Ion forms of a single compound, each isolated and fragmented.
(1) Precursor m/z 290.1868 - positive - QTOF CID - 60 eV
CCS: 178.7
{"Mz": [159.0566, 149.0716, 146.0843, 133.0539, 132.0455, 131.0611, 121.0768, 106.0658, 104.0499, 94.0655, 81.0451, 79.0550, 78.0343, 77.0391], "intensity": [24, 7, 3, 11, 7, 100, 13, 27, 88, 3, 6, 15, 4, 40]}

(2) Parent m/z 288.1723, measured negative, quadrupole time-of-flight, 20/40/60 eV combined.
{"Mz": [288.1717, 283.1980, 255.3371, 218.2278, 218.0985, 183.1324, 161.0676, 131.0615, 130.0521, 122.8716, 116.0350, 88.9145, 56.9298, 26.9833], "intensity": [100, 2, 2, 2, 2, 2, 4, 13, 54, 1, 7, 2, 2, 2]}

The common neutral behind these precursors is 289.1795 from 290.1868 as [M+H]+; 289.1796 from 288.1723 as [M-H]-.
1. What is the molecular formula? C16H23N3O2
2. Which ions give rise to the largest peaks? from the [M+H]+ precursor, 159.0566 C9H7N2O+, 131.0611 C8H7N2+, 106.0658 C7H8N+, 94.0655 C6H8N+, 79.0550 C6H7+
3. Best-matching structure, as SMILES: Cc1c(C(=O)NC(CO)CC(C)(C)C)ccc2cncn12
